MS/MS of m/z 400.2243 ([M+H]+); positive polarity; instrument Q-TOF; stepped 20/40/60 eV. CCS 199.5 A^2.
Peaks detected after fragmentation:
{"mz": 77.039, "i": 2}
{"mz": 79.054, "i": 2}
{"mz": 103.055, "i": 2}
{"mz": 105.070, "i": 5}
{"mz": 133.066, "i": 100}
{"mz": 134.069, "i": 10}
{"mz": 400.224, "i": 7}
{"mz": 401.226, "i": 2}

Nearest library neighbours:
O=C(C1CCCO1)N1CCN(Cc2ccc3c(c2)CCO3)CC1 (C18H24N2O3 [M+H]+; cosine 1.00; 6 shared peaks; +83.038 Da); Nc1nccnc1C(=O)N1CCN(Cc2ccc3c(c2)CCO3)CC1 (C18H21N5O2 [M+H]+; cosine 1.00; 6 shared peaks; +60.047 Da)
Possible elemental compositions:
C22H29N3O4 (+3.0 ppm), C27H29NO2 (-7.0 ppm), C13H28F3N9S (+7.5 ppm), C20H29N7S (-8.7 ppm); 64 CHNOPSFCl formulas within 10 ppm
Which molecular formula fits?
C22H29N3O4
Annotated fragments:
133.066 C9H9O+; 105.070 C8H9+
Canonical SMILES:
CCOC1(c2nc(C3CCCO3)no2)CCN(Cc2ccc3c(c2)CCO3)CC1
